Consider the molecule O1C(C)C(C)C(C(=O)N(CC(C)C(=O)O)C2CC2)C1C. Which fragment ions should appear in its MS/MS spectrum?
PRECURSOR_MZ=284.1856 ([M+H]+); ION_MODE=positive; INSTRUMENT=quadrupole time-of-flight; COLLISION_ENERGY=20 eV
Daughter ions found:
[144.1027, 1000]  [97.0654, 912]
[126.0921, 326]  [266.1756, 190]
[141.0918, 147]  [70.0660, 114]
[284.1862, 96]  [222.1495, 79]
[210.1497, 33]
CCS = 237.2
